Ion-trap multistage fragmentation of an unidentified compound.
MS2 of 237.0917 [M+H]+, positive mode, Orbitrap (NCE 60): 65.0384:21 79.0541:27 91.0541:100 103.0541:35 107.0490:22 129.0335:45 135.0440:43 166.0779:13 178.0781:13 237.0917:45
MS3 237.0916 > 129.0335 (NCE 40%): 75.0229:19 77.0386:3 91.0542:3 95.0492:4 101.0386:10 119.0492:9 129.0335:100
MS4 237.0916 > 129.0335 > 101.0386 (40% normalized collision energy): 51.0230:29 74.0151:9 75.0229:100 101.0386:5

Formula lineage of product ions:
C16H13O2+ -(C7H8O)-> C9H5O+ -(CO)-> C8H5+
Identify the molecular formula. C16H12O2. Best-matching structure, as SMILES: c1(C)ccc2oc(-c3ccccc3)cc(=O)c2c1. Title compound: 6-Methylflavone.
